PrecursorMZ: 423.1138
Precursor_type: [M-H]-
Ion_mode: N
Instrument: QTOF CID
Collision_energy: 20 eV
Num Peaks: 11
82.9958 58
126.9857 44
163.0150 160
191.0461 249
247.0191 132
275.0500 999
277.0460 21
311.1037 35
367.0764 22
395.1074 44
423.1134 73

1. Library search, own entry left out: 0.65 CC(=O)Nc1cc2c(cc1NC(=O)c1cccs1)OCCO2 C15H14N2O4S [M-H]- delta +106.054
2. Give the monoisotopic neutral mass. 424.1205
3. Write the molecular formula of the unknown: C21H20N4O4S
4. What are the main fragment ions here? 395.1074 C21H19N2O4S-, 311.1037 C17H15N2O4-, 191.0461 C9H7N2O3-, 82.9958 C4H3S-
5. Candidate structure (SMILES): C#CCCC1(CCC(=O)Nc2cc3c(cc2NC(=O)c2cccs2)OCCO3)N=N1
